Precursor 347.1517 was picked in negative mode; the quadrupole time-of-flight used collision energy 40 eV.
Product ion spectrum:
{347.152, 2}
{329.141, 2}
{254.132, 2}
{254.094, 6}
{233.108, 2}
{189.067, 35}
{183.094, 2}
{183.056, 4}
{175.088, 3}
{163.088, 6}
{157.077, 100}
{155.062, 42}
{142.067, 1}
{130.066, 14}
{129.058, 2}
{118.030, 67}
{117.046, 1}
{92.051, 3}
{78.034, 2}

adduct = [M-H]-
formula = C20H20N4O2
smiles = CCNC(=O)c1cccc(NC(=O)c2cccn2Cc2cccnc2)c1
